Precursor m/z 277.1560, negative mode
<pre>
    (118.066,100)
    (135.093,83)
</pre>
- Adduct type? [M-H]-
- What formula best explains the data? C15H22N2O3
- Main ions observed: 135.093 C8H11N2-; 118.066 C8H8N-
- Please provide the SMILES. CC(N)c1ccc(NC(=O)C2(CO)CCOCC2)cc1
- Instrument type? Bruker timsTOF Pro 2
- Which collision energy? 40 eV
- Collision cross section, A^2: 172.6
